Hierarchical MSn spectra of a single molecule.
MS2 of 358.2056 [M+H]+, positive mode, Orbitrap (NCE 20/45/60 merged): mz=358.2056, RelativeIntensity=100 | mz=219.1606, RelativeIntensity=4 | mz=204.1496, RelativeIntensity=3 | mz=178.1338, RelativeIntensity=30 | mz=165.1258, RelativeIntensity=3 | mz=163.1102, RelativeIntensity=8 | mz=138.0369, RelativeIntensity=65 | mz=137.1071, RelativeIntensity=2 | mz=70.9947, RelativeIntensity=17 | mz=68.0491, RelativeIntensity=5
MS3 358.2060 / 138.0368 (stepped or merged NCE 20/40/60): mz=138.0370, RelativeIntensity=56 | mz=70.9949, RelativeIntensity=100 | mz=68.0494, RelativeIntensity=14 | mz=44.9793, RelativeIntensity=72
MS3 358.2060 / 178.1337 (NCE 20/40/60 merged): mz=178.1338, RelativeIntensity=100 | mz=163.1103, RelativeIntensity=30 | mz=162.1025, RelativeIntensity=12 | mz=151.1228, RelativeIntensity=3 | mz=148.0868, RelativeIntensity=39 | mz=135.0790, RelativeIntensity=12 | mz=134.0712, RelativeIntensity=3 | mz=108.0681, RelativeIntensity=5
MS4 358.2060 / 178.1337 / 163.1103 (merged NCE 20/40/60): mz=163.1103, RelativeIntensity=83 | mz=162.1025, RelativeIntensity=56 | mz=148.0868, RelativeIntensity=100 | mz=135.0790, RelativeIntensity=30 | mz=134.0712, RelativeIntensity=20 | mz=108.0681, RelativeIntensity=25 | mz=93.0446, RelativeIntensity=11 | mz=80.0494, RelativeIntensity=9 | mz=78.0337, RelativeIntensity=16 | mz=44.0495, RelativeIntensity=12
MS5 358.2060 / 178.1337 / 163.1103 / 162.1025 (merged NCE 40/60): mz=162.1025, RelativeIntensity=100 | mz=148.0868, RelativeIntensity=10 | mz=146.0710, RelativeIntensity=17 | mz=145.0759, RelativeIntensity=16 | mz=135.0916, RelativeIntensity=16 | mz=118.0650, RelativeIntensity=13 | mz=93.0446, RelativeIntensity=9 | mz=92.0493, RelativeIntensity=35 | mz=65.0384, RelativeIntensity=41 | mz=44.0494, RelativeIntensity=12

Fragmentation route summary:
C19H28N5S+, minus C12H20N4 gives C7H8NS+
C19H28N5S+, minus C9H12N2S gives C10H16N3+, minus CH3 gives C9H13N3+, minus H gives C9H12N3+
{"formula": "C19H27N5S", "smiles": "n1cnc(N2CCN(Cc3csc(C4CC4)n3)CC2)cc1C(C)(C)C"}
